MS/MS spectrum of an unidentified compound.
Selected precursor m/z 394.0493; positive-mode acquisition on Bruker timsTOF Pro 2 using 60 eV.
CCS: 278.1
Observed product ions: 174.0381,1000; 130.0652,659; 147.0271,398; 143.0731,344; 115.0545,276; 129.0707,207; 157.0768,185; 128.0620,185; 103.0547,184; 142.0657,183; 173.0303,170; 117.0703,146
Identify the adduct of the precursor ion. [M+H]+. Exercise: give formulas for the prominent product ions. 117.0703 C9H9+; 115.0545 C9H7+; 103.0547 C8H7+. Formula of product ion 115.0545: C9H7+. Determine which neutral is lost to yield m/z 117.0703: C8H5F2N3O2S2. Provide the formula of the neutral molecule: C17H13F2N3O2S2. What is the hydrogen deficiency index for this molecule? 12. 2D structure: O=S(=O)(Nc1nnc(C2(c3ccccc3)CC2)s1)c1ccc(F)c(F)c1.
